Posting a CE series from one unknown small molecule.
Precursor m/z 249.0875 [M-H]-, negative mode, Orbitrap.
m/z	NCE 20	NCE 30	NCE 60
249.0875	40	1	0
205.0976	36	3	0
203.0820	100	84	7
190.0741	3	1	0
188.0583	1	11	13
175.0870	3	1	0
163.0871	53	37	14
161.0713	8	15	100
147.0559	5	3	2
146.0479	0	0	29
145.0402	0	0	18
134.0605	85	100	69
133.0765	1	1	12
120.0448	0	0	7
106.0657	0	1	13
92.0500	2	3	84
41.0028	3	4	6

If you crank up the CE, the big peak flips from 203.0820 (C11H11N2O2-) to 161.0713 (C9H9N2O-).
{"formula": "C12H14N2O4", "smiles": "C(C)(=O)Nc1ccc(C(=O)N(C)CC(=O)O)cc1"}
